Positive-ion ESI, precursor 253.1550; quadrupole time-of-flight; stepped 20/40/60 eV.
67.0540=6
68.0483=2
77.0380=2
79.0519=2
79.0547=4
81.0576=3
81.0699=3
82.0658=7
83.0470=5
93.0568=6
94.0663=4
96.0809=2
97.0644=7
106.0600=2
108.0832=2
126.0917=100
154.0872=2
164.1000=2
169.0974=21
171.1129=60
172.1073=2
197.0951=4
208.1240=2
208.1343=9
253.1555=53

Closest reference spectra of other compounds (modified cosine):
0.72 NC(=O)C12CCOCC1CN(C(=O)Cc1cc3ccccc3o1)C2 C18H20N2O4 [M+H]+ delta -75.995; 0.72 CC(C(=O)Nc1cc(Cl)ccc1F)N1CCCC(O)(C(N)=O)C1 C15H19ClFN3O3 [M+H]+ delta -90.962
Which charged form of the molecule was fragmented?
[M+H]+
Which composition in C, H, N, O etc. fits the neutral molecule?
C13H20N2O3
How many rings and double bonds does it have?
5
Elucidated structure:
N1(C(=O)CC2CC2)CC2COCCC2(C(N)=O)C1
